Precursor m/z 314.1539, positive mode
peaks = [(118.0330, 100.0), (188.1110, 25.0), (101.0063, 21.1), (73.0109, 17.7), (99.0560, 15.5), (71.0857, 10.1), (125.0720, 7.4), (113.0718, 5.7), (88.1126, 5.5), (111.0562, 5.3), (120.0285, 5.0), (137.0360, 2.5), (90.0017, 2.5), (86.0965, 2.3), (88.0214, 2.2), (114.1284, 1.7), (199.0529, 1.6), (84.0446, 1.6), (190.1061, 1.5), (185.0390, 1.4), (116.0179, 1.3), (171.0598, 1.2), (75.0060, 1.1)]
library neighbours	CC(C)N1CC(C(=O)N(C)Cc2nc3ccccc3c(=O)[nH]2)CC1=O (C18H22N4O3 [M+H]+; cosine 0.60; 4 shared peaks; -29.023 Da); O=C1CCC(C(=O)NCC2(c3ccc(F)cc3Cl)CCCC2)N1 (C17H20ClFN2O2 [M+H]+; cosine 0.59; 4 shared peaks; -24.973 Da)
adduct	[M+H]+
formula	C14H23N3O3S
smiles	Cc1cc(NC(=O)C(C)SCC(=O)NC(C)C(C)C)no1
instrument	Bruker timsTOF Pro 2
collision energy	40 eV
ccs	175.4
